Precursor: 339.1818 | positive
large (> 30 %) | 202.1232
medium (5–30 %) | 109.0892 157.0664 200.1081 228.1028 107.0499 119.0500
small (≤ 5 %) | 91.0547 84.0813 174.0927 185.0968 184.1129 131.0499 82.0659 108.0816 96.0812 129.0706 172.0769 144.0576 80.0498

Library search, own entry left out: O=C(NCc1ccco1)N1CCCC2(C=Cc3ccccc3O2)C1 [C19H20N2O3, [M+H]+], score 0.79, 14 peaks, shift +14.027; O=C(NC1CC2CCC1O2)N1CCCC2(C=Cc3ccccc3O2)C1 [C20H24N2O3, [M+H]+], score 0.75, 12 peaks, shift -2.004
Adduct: [M+H]+
Formula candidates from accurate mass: C19H22N4O2 (+0.7 ppm), C19H30OS2 (+2.1 ppm), C16H23FN4O3 (-2.6 ppm), C15H18N10 (+8.7 ppm), C14H20F2N8 (-10.0 ppm); 38 CHNOPSFCl formulas within 10 ppm
Neutral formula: C19H22N4O2
Label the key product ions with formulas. 228.1028 C14H14NO2+; 202.1232 C13H16NO+; 200.1081 C13H14NO+; 157.0664 C11H9O+; 119.0500 C8H7O+; 109.0892 C7H11N+; 107.0499 C7H7O+; 91.0547 C7H7+
Any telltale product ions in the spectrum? 91.0547 = benzyl/tropylium; 84.0813 = tetrahydropyridinium (piperidine type)
Please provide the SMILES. O=C(NCCc1cn[nH]c1)N1CCCC2(C=Cc3ccccc3O2)C1
Which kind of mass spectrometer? Bruker timsTOF Pro 2
Collision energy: 40 eV
Collision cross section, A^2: 176.9
